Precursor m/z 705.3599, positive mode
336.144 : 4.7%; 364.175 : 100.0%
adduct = [2M+Na]+
formula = C18H23N5O2
smiles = CCOc1nc(C)ccc1C(=O)NC1CCCN(c2cccnn2)C1
name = 2-ethoxy-6-methyl-N-[1-(pyridazin-3-yl)piperidin-3-yl]pyridine-3-carboxamide
instrument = Bruker timsTOF Pro 2
collision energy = 20/40/60 eV combined
ccs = 262.3
